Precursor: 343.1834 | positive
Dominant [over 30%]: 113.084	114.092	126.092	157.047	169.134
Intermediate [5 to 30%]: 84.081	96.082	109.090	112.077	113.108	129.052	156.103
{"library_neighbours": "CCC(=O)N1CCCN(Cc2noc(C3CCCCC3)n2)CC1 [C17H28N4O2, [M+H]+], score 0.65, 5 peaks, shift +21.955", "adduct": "[M+H]+", "candidate_formulas": "C12H22N8O4 (-0.8 ppm), C17H24F2N2O3 (+1.8 ppm), C12H28ClFN6S (-2.2 ppm), C18H31O2PS (-6.2 ppm); 44 CHNOPSFCl formulas within 10 ppm", "formula": "C17H24F2N2O3", "groups": "amide; methoxy; tertiary amine; benzene ring; aryl fluoride", "smiles": "COCCN1CCCN(C(=O)C(C)Oc2ccc(F)c(F)c2)CC1", "name": "2-(3,4-difluorophenoxy)-1-[4-(2-methoxyethyl)-1,4-diazepan-1-yl]propan-1-one", "instrument": "Bruker timsTOF Pro 2", "collision_energy": "40 eV", "ccs": "173.0"}
